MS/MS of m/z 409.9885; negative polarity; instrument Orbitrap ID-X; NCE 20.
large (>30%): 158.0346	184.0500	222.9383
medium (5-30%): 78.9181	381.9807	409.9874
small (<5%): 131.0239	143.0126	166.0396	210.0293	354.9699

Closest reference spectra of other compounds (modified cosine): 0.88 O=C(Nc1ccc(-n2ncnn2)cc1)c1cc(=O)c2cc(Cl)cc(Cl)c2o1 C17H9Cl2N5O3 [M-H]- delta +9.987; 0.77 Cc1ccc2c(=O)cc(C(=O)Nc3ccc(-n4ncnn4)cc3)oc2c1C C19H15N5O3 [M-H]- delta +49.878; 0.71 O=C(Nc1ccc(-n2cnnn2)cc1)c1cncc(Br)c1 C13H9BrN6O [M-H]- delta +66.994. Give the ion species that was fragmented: [M-H]-. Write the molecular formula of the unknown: C17H10BrN5O3. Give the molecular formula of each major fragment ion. 78.9181 Br-. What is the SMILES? O=C(Nc1ccc(-n2cnnn2)cc1)c1cc(=O)c2ccc(Br)cc2o1. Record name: 7-bromo-4-oxo-N-[4-(1H-tetrazol-1-yl)phenyl]-4H-chromene-2-carboxamide.
